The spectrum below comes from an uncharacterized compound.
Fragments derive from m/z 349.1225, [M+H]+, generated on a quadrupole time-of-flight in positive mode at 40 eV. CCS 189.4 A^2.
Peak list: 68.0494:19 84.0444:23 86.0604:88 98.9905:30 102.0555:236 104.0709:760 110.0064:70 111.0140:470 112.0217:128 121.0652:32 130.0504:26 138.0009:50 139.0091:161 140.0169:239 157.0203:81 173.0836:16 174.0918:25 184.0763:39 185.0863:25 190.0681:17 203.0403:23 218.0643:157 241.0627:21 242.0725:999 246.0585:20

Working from [M+H]+: M = 349.1225 - 1.0073 = 348.1152 Da.
94 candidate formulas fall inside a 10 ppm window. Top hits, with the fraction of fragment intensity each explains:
C10H26ClN4O3PS +0.1 ppm, 83%
C10H20N8O2S2 +0.5 ppm, 93%
C14H21FN2O5S -0.9 ppm, 92%
C9H22ClFN6O3S +1.6 ppm, 81%
C17H20N2O4S +2.4 ppm, 100%
Annotation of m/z 190.0681 as C11H12NS+ requires C17H20N2O4S; C10H20N8O2S2 cannot supply it.
On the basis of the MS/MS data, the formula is C17H20N2O4S (+2.4 ppm; 9 rings and double bonds).
Diagnostic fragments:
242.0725 C10H14N2O3S+, loss of C7H7O
140.0169 C6H6NOS+, loss of C11H15NO3
111.0140 C5H5NS+, loss of C12H16NO4
104.0709 C4H10NO2+, loss of C13H11NO2S
102.0555 C4H8NO2+, loss of C13H13NO2S
Cleaved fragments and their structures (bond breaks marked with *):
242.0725 *Cc1nc(CC(=O)N2CC(O)C(O)C2)cs1
140.0169 *Cc1nc(CC(*)=O)cs1
111.0140 *Cc1csc(C*)n1
104.0709 *N1CC(O)C(O)C1
Verdict: 1-(3,4-dihydroxypyrrolidin-1-yl)-2-{2-[(4-methylphenoxy)methyl]-1,3-thiazol-4-yl}ethan-1-one, formula C17H20N2O4S, SMILES Cc1ccc(OCc2nc(CC(=O)N3CC(O)C(O)C3)cs2)cc1.
